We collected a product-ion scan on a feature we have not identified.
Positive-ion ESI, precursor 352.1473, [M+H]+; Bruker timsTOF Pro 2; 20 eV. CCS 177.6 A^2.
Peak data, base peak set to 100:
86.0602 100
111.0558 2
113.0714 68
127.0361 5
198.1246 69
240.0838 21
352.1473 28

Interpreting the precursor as [M+H]+ gives M = 352.1473 - 1.0073, i.e. 351.1400 Da.
formula_candidates=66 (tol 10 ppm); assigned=C17H19F2N3O3; error=+1.6 ppm; rdbe=9
The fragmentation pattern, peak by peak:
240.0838 C12H12F2NO2+, loss of C5H8N2O
127.0361 C7H5F2+, loss of C10H15N3O3
113.0714 C5H9N2O+, loss of C12H11F2NO2
86.0602 C4H8NO+, loss of C13H12F2N2O2
Proposed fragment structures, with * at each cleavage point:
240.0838 *C1COCCN1C(=O)Cc1cc(F)ccc1F
127.0361 *Cc1cc(F)ccc1F
113.0714 *c1nnc(C(C)C)o1
86.0602 *C1COCCN1*
The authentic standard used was 2-(2,5-difluorophenyl)-1-{3-[5-(propan-2-yl)-1,3,4-oxadiazol-2-yl]morpholin-4-yl}ethan-1-one, C17H19F2N3O3, SMILES CC(C)c1nnc(C2COCCN2C(=O)Cc2cc(F)ccc2F)o1.
